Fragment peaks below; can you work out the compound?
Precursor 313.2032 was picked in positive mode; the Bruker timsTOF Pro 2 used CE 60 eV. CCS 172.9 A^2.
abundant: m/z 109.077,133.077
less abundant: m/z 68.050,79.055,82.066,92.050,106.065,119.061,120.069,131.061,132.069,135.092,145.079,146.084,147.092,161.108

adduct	[M+H]+
neutral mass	312.1950
precursor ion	C18H25N4O+
fragments	133.077 C8H9N2+, 109.077 C6H9N2+, 82.066 C5H8N+
formula	C18H24N4O
rdbe	9
groups	amide; aniline nitrogen; benzene ring; pyrazole
smiles	Cc1cc(C)n(CC(=O)N2c3ccccc3N(C)CCC2C)n1
name	2-(3,5-dimethyl-1H-pyrazol-1-yl)-1-(2,5-dimethyl-2,3,4,5-tetrahydro-1H-1,5-benzodiazepin-1-yl)ethan-1-one
